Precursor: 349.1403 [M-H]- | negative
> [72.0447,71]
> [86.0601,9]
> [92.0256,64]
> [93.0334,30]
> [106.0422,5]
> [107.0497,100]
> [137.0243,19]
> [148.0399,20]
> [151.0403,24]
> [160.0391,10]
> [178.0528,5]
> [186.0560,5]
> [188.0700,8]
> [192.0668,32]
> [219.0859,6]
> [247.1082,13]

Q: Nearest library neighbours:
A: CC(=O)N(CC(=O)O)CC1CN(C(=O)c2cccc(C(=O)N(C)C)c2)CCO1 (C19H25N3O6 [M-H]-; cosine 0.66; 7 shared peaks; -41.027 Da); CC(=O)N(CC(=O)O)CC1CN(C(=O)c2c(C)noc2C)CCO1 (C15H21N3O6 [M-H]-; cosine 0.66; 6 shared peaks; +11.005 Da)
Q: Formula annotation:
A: C17H22N2O6
Q: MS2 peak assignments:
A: 192.0668 C10H10NO3-, 107.0497 C7H7O-, 93.0334 C6H5O-, 92.0256 C6H4O-, 72.0447 C3H6NO-
Q: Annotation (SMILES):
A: N(CC(=O)O)(CC1CN(C(=O)c2cccc(OC)c2)CCO1)C(C)=O
Q: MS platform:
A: Bruker timsTOF Pro 2
Q: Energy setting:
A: 60 eV
Q: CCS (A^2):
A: 177.8
